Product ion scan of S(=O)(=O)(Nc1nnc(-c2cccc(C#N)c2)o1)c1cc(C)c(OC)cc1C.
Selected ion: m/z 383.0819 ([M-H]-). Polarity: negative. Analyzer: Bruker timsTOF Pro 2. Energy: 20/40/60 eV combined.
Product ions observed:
Large, > 30 %: [383.0824 [C18H15N4O4S-], 184.0393]
Medium, 5–30 %: [239.0500, 224.0264, 199.0438 [C9H11O3S-], 114.0353]
Small, ≤ 5 %: [160.0647, 142.0413 [C8H4N3-]]
CCS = 190.9
